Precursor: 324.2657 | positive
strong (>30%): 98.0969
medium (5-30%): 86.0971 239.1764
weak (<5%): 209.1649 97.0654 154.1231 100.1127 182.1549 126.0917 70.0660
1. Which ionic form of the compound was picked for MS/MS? [M+H]+
2. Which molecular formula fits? C18H33N3O2
3. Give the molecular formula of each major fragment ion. 239.1764 C13H23N2O2+; 209.1649 C12H21N2O+; 98.0969 C6H12N+; 97.0654 C6H9O+; 86.0971 C5H12N+
4. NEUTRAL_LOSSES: C5H11N (piperidine) to 239.1764
5. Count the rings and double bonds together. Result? 4
6. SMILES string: N(CC1(N2CCCCC2)CCOCC1)C(=O)CN(CC)C1CC1
7. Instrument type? Bruker timsTOF Pro 2
8. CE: 40 eV
